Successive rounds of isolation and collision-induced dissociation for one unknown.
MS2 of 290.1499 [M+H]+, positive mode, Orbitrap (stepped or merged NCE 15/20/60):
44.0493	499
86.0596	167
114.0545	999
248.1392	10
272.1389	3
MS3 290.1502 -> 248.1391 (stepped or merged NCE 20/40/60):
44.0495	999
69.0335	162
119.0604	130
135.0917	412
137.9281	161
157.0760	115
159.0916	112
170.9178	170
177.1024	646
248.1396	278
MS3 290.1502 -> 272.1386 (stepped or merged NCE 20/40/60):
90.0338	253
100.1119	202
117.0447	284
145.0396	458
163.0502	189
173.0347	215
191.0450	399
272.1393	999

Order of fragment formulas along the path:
C15H20N3O3+ -(C2H2O)-> C13H18N3O2+
C15H20N3O3+ -(H2O)-> C15H18N3O2+
1. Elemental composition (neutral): C15H19N3O3
2. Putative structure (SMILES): c1ccc2c(c1)NC(=O)CC(C)N2C(=O)CN(C)C(C)=O
